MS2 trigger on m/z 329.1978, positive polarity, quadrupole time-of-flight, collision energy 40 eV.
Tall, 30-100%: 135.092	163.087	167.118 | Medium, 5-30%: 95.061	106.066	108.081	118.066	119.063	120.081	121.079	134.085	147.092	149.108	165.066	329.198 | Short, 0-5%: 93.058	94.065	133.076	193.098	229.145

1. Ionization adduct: [M+H]+
2. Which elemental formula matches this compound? C18H24N4O2
3. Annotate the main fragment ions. 167.118 C9H15N2O+, 163.087 C9H11N2O+, 135.092 C8H11N2+, 118.066 C8H8N+, 108.081 C7H10N+
4. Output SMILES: CCc1cnccc1CNC(=O)C1CCCOC1c1cnn(C)c1
